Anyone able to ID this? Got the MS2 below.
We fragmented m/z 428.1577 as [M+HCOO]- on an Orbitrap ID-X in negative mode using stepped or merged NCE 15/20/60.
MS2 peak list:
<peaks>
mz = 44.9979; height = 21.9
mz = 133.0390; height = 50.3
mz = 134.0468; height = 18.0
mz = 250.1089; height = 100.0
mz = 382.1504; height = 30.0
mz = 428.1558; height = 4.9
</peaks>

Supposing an [M+HCOO]- ion, M works out to 428.1577 - 44.9982 = 383.1595 Da.
42 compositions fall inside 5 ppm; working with C19H21N5O4 (+0.4 ppm; RDBE 12).
Subformula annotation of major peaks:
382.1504 C19H20N5O4-, loss of formic acid from the adduct (CH2O2)
134.0468 C5H4N5-, loss of C15H18O6; deprotonated adenine
133.0390 C5H3N5-, loss of C15H19O6
Fragments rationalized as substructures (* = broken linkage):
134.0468 *Nc1ncnc2c1ncn2*
133.0390 *Nc1ncnc2c1ncn2*
Output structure OCC1OC(n2cnc3c(NC4CCc5ccccc54)ncnc32)C(O)C1O, formula C19H21N5O4.
Class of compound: Nucleosides, nucleotides, and analogues > Purine nucleosides
